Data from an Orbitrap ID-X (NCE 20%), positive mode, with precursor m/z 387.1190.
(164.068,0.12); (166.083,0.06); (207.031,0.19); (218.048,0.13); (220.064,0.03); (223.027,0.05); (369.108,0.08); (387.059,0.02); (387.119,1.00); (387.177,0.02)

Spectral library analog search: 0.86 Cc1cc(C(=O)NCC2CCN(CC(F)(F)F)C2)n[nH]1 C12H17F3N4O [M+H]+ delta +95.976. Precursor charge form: [M+H]+. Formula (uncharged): C17H18ClF3N4O. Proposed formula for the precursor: C17H19ClF3N4O+. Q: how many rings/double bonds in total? 9. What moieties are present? amide; tertiary amine; benzene ring; pyrrolidine; pyrazole; trifluoromethyl; aryl chloride. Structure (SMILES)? O=C(NCC1CCN(CC(F)(F)F)C1)c1cc(-c2ccccc2Cl)n[nH]1.
